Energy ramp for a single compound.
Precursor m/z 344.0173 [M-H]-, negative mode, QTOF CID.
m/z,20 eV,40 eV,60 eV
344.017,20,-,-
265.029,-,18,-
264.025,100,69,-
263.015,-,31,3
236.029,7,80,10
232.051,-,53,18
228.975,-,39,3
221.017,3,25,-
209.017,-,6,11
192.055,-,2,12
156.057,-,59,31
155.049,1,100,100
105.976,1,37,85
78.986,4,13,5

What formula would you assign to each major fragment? 264.025 C14H6N3OS-, 236.029 C13H6N3S-, 228.975 C7H5N2O3S2-, 156.057 C9H6N3-, 78.986 CH3O2S-
What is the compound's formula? C15H11N3O3S2
SMILES: CS(=O)(=O)c1cc(-c2nc(-c3cccc4[nH]ccc34)no2)cs1
